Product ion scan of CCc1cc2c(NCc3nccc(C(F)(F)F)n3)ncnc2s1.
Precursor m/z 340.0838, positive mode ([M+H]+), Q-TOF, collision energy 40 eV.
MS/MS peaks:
big peaks	340.0848 [C14H13F3N5S+] 165.0472 [C8H9N2S+] 325.0611 [C13H10F3N5S+] 164.0284 [C7H6N3S+]
mid-size peaks	192.0597 [C9H10N3S+] 137.0174 [C6H5N2S+] 179.0515 323.0580 [C14H10F3N4S+]
